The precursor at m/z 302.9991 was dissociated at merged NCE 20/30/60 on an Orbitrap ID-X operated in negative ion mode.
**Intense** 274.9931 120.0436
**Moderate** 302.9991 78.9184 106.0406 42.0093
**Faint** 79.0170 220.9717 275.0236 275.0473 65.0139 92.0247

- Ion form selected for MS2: [M-H]-
- what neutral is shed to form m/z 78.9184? C11H8N6
- Which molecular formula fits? C11H9BrN6
- Functional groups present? benzene ring, pyrazole, aryl bromide
- What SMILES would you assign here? Cc1[nH]ncc1-c1nnnn1-c1ccc(Br)cc1
- Compound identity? 1-(4-bromophenyl)-5-(3-methyl-1H-pyrazol-4-yl)-1H-tetraazole
